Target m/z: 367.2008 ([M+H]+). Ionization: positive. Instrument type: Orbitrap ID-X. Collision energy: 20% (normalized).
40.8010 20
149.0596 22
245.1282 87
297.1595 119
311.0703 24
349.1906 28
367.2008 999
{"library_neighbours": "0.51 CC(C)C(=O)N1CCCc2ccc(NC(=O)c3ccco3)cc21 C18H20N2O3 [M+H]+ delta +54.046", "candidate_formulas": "C16H27N6O2P (+0.6 ppm), C12H24F2N8O3 (-1.1 ppm), C22H26N2O3 (-2.2 ppm), C15H32ClN4O2P (-4.4 ppm), C16H32Cl2N4O (-4.9 ppm); 26 CHNOPSFCl formulas within 5 ppm", "formula": "C22H26N2O3", "fragments": "297.1595 C18H21N2O2+; 245.1282 C14H17N2O2+", "smiles": "CCOc1ccc(C(=O)Nc2ccc3c(c2)N(C(=O)C(C)C)CCC3)cc1"}
